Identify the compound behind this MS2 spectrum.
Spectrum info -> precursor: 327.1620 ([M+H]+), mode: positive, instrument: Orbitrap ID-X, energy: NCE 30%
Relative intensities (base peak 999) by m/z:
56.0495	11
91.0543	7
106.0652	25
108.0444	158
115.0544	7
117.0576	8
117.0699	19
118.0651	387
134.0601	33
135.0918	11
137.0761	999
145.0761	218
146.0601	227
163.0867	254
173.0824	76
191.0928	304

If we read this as [M+H]+, the neutral should be 327.1620 - 1.0073 = 326.1547 Da.
Formula: C18H19FN4O, +1.3 ppm, RDBE 11 (one of 20 candidates at 5 ppm).
Candidate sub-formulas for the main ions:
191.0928 C9H11N4O+, loss of C9H9F
173.0824 C9H9N4+, loss of C9H11FO
137.0761 C9H10F+, loss of C9H10N4O
108.0444 C6H6NO+, loss of C12H14FN3
The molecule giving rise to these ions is Cc1cc(F)ccc1C(C)n1cc(CC(O)c2ccccn2)nn1 (C18H19FN4O).
